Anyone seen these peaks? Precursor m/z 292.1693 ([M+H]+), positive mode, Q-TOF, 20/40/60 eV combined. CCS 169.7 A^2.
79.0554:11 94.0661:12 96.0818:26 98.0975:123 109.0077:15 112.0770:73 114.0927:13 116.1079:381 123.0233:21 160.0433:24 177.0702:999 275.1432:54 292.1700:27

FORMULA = C12H25N3O3S
PRECURSOR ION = C12H26N3O3S+
SMILES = CC1CN(S(=O)(=O)N2CCC(N)CC2C)CC(C)O1
